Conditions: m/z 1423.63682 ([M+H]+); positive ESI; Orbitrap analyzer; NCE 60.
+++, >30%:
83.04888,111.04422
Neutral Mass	1422.6303
Formula	C66H102O33
Precursor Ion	C66H103O33+
Fragments	83.04888 C5H7O+
Np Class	Terpenoids > Triterpenoids > Oleanane triterpenoids
Smiles	CC(=O)OC1C(C)OC(OC(=O)C23CCC(C)(C)CC2C2=CCC4C5(C)CCC(OC6OC(C(=O)O)C(O)C(O)C6OC6OC(CO)C(O)C(O)C6O)C(C)(C=O)C5CCC4(C)C2(C)CC3O)C(OC2OC(C)C(OC3OCC(O)C(O)C3O)C(O)C2O)C1OC1OC(CO)C(O)C1O
Main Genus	Gypsophila
